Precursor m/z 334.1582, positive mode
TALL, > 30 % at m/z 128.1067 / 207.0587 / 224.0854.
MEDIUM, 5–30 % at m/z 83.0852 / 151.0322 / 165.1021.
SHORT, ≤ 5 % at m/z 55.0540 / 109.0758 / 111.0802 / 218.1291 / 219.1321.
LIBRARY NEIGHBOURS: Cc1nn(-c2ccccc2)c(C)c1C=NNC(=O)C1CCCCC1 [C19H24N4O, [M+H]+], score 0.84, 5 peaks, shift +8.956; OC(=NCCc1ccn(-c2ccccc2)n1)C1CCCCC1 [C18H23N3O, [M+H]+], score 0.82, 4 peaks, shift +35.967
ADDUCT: [M+H]+
FORMULA: C17H23N3O2S
PRECURSOR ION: C17H24N3O2S+
FRAGMENTS: 224.0854 C10H14N3OS+; 207.0587 C10H11N2OS+; 128.1067 C7H14NO+
SMILES: N(C(=O)C1CCCCC1)C(=S)Nc1cccc(NC(=O)CC)c1
INSTRUMENT: Orbitrap ID-X
COLLISION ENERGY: 30% (normalized)
